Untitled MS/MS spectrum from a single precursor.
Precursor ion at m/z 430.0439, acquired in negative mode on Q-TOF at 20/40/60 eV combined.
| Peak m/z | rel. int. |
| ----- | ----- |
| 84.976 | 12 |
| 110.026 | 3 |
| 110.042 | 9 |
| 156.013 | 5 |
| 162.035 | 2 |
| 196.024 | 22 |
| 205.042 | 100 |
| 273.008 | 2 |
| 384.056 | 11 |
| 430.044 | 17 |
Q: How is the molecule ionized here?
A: [M-H]-
Q: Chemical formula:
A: C20H15ClFN3O3S
Q: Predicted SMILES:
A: O=C(Nc1cccc(F)c1)C1CSCN1C(=O)c1cc(-c2cccc(Cl)c2)no1
